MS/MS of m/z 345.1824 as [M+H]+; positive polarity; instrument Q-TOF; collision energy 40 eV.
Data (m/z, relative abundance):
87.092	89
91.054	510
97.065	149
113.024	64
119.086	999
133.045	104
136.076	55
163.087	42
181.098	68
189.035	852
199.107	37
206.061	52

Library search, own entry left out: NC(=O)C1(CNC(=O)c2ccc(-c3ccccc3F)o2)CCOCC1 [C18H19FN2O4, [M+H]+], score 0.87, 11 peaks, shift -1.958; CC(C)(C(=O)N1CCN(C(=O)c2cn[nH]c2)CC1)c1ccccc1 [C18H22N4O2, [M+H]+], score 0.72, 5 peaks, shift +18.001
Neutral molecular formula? C19H24N2O4
What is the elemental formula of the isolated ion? C19H25N2O4+
Assign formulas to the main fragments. 119.086 C9H11+, 97.065 C6H9O+, 87.092 C4H11N2+
2D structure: CC(C)(C(=O)N1CCN(C(=O)C2(C(=O)O)CC2)CC1)c1ccccc1
